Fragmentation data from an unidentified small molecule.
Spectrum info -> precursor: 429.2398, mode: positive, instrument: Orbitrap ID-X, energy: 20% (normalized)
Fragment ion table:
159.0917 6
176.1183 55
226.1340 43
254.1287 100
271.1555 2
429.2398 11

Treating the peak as [M+H]+ leaves a neutral of 429.2398 - 1.0073 = 428.2325 Da.
Mass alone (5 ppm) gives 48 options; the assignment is C25H28N6O, error +0.1 ppm, RDBE 15.
Fragment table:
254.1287 C15H16N3O+, loss of C10H13N3
226.1340 C14H16N3+, loss of C11H13N3O
176.1183 C10H14N3+, loss of C15H15N3O
159.0917 C10H11N2+, loss of C15H18N4O
Formula C25H28N6O - structure Cc1cc(C)nc(NC(Cc2ccccc2)C(=O)NCCc2nc3ccccc3n2C)n1.
Is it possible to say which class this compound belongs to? Carboxylic acids and derivatives / Amino acids, peptides, and analogues
